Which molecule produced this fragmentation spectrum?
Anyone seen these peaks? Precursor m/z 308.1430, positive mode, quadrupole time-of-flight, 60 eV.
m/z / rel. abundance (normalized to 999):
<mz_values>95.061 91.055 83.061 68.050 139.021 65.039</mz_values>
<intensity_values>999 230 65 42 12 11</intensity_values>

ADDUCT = [M+H]+
FORMULA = C15H21N3O2S
SMILES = Cc1ccc(S(=O)(=O)CC(C)NCc2ccnn2C)cc1
